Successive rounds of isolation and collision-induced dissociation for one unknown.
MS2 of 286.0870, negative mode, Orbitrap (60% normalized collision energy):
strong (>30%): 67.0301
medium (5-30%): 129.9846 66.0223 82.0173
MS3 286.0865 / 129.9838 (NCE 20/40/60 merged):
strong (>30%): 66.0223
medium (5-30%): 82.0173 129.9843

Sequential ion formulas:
C11H16N3O4S-, minus C8H14NO2 gives C3H2N2O2S-
1. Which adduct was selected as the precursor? [M-H]-
2. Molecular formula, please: C11H17N3O4S
3. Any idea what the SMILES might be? O=S(=O)(NC1CCOC2(CCOC2)C1)c1cn[nH]c1
